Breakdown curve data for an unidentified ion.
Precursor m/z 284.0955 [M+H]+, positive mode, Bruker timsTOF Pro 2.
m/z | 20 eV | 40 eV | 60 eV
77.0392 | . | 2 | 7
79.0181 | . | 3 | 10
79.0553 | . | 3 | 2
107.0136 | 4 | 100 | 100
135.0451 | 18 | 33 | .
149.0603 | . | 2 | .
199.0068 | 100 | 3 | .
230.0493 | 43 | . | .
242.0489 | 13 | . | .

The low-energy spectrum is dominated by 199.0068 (C8H7O4S+), the high-energy spectrum by 107.0136 (C6H3O2+).
Question: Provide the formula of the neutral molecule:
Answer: C13H17NO4S
Question: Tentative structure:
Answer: CN(C1CCC1)S(=O)(=O)c1cccc2c1OCCO2
Question: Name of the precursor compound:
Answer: N-cyclobutyl-N-methyl-2,3-dihydro-1,4-benzodioxine-5-sulfonamide
